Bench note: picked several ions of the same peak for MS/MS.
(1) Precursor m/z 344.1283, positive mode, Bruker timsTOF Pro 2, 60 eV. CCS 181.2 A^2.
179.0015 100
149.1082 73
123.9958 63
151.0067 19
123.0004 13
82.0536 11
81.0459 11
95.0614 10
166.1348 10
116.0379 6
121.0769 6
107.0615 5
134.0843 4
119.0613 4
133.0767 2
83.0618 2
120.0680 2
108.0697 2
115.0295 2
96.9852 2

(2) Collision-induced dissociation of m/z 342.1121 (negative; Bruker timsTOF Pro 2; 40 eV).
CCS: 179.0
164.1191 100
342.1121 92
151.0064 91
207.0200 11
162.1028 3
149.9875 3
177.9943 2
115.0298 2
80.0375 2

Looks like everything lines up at 343.1210 from 344.1283 as [M+H]+; 343.1194 from 342.1121 as [M-H]- neutral.
What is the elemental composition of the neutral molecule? C17H18ClN5O. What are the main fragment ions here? from the [M+H]+ precursor, 179.0015 C8H4ClN2O+, 151.0067 C7H4ClN2+, 149.1082 C9H13N2+, 82.0536 C4H6N2+, 81.0459 C4H5N2+. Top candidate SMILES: O=C(c1n[nH]c2ccc(Cl)cc12)N1CCC(Cc2ncc[nH]2)CC1.
